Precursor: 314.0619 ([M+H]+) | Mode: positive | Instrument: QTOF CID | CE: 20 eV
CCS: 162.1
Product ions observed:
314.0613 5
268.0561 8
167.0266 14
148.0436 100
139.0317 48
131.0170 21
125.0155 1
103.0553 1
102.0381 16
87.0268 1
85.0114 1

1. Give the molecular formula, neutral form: C14H16ClNO3S
2. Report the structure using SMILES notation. O=C(CCc1ccccc1Cl)NC1(C(=O)O)CCSC1
